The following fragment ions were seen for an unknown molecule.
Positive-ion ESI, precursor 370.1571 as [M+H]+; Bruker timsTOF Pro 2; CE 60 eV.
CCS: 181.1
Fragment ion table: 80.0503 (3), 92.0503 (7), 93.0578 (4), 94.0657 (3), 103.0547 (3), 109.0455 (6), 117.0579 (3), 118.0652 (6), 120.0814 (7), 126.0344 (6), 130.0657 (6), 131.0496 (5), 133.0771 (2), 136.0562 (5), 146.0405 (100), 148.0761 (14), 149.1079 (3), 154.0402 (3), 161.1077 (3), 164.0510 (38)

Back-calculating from [M+H]+, 370.1571 - 1.0073 yields a neutral mass of 369.1498 Da.
Mass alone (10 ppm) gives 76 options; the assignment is C20H20FN3O3, error +2.6 ppm, RDBE 12.
Assign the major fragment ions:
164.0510 C9H7FNO+, loss of C11H14N2O2
148.0761 C9H10NO+, loss of C11H11FN2O2
146.0405 C9H5FN+, loss of C11H16N2O3
130.0657 C9H8N+, loss of C11H13FN2O3
126.0344 C9H4N+, loss of C11H17FN2O3
118.0652 C8H8N+, loss of C12H13FN2O3
109.0455 C7H6F+, loss of C13H15N3O3; fluorobenzyl
The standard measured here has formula C20H20FN3O3 and structure C1COC(c2cccnc2)C1N(C)C(=O)C1CC(=O)Nc2cc(F)ccc21.
